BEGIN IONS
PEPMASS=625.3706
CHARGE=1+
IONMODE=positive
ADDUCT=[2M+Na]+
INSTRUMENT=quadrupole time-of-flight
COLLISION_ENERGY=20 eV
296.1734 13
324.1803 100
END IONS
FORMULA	C16H23N5O
GROUPS	amide; benzene ring
SMILES	Cc1cc(C)c(NC(=O)Cn2nnnc2C(C)(C)C)c(C)c1
